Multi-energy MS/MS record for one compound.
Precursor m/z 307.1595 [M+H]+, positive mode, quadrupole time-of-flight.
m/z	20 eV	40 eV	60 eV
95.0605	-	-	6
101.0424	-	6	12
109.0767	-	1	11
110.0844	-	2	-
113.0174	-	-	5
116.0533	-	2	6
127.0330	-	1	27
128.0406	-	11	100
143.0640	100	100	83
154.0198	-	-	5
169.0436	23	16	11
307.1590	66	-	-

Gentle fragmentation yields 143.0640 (C6H11N2S+) as the main ion, while stronger fragmentation makes 128.0406 (C5H8N2S+) the main ion.
1. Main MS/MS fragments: 169.0436 C7H9N2OS+; 143.0640 C6H11N2S+; 128.0406 C5H8N2S+; 127.0330 C5H7N2S+; 109.0767 C6H9N2+
2. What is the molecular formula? C15H22N4OS
3. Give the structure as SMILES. CCc1nc(NC(=O)NCC2CCC(C#N)CC2)sc1C
4. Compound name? 1-[(4-cyanocyclohexyl)methyl]-3-(4-ethyl-5-methyl-1,3-thiazol-2-yl)urea
